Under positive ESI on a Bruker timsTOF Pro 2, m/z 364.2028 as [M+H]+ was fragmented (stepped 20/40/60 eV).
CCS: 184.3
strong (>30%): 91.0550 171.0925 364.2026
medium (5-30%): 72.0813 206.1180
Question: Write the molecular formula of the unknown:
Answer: C22H25N3O2
Question: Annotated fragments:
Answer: 171.0925 C11H11N2+, 91.0550 C7H7+, 72.0813 C4H10N+
Question: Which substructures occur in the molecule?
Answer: tertiary amine, benzene ring, imidazole
Question: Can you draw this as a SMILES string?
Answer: CCN(Cc1nccn1Cc1ccccc1)CC1COc2ccccc2O1
